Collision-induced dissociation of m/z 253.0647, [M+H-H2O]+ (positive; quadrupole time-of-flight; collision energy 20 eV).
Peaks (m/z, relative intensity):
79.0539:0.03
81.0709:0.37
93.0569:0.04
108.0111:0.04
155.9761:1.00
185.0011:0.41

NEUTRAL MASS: 270.0674
PRECURSOR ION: C11H13N2O3S+
FRAGMENTS: 185.0011 C6H5N2O3S+; 155.9761 C5H2NO3S+; 108.0111 C2H6NO2S+; 81.0709 C6H9+; 79.0539 C6H7+
FORMULA: C11H14N2O4S
RDBE: 6
GROUPS: alcohol, nitrile, sulfonamide, furan
SMILES: N#Cc1ccc(S(=O)(=O)NCC2(O)CCCC2)o1
